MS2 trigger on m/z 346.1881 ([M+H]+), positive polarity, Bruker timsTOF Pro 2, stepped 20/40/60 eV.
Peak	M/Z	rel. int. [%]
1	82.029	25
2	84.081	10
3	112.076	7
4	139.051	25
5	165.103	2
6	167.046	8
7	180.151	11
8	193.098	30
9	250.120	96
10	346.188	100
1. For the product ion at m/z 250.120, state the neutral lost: C5H8N2
2. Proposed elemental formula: C17H23N5O3
3. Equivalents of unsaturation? 9
4. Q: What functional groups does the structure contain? amide, pyrrolidine, pyrazole, pyrimidine
5. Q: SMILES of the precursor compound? Cc1cc(C)n(CC2CCCN2C(=O)Cn2ccc(=O)n(C)c2=O)n1
